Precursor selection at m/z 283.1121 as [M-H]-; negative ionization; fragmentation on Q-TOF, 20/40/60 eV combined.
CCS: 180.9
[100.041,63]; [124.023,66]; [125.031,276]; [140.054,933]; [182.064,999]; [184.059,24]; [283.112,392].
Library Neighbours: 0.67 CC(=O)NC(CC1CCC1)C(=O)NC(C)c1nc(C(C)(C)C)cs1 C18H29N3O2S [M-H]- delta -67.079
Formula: C13H20N2O3S
Fragments: 182.064 C9H12NOS-; 140.054 C7H10NS-; 125.031 C6H7NS-; 124.023 C6H6NS-; 100.041 C4H6NO2-
Smiles: CC(C)(C)c1csc(C2CN(CC(=O)O)CCO2)n1
